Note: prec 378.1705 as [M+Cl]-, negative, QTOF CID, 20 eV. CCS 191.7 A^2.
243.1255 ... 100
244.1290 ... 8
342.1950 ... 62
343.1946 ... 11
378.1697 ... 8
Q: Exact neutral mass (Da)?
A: 343.2008
Q: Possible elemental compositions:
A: C18H25N5O2 (+0.8 ppm), C11H30FN7S2 (+6.7 ppm), C14H31ClFN3O3 (-7.9 ppm); 28 CHNOPSFCl formulas within 10 ppm
Q: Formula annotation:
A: C18H25N5O2
Q: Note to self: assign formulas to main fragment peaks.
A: 342.1950 C18H24N5O2-; 243.1255 C13H15N4O-
Q: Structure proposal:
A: O=C(NCC(C)C)N1CCCC(C(=O)Nc2cccc3[nH]cnc23)C1
